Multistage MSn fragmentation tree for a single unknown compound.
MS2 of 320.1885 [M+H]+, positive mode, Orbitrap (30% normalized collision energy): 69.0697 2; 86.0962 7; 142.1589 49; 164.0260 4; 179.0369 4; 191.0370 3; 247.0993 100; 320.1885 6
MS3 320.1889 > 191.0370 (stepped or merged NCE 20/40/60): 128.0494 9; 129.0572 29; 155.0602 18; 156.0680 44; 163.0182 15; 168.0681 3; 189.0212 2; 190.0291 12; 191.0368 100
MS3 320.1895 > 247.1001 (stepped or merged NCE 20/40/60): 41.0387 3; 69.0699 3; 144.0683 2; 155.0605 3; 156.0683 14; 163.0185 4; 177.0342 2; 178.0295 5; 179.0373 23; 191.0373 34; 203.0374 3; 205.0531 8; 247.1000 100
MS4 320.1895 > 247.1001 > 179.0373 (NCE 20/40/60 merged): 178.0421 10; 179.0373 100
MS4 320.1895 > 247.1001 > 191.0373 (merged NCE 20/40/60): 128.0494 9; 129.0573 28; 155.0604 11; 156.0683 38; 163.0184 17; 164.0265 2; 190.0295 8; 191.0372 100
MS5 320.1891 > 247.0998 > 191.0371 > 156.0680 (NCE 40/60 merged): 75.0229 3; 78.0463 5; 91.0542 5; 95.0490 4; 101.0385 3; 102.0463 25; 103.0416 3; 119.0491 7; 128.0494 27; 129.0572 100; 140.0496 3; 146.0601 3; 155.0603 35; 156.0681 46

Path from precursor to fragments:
C18H27ClN3+ -(C8H19N)-> C10H8ClN2+
C18H27ClN3+ -(C4H11N)-> C14H16ClN2+ -(C5H8)-> C9H8ClN2+
C18H27ClN3+ -(C4H11N)-> C14H16ClN2+ -(C4H8)-> C10H8ClN2+ -(Cl)-> C10H8N2+
Q: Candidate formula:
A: C18H26ClN3
Q: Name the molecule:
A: Chloroquine
Q: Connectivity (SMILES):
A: CCN(CC)CCCC(C)Nc1ccnc2cc(Cl)ccc12
